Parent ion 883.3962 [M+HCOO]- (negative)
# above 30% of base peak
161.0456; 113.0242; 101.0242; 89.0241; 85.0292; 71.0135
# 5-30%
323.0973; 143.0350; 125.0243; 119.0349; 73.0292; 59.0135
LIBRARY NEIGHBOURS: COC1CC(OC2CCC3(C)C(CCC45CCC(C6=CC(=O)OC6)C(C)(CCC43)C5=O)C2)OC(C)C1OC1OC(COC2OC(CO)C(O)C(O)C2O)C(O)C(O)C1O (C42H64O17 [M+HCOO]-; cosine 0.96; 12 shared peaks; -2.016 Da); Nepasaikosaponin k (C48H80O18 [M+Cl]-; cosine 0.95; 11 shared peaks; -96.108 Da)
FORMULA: C42H62O17
PRECURSOR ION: C43H63O19-
DIAGNOSTIC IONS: 113.0242 = hexuronic-acid or hexose ring fragment; 59.0135 = acetate or sugar cross-ring ion
CLASS: Carbohydrates and carbohydrate conjugates
SMILES: COC1CC(OC2CCC3(C)C(CCC45OC46CC=C(C4=CC(=O)OC4)C6(C)CCC35)C2)OC(C)C1OC1OC(COC2OC(CO)C(O)C(O)C2O)C(O)C(O)C1O
NAME: Dehydroadynerigenin beta-neritrioside
REPORTED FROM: Nerium oleander
INSTRUMENT: Orbitrap ID-X
COLLISION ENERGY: merged NCE 20/30/60
